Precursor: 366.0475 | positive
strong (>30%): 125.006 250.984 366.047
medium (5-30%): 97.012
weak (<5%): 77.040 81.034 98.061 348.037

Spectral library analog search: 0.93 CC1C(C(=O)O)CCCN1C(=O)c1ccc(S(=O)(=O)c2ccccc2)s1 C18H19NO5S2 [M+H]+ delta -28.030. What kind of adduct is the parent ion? [M+H]+. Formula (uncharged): C16H15NO5S2. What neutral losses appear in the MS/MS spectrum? H2O (water) to 348.037. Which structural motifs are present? carboxylic acid, amide, sulfone, benzene ring, pyrrolidine, thiophene. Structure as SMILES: O=C(O)C1CCN(C(=O)c2ccc(S(=O)(=O)c3ccccc3)s2)C1. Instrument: Bruker timsTOF Pro 2. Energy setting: stepped 20/40/60 eV. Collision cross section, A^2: 186.5.
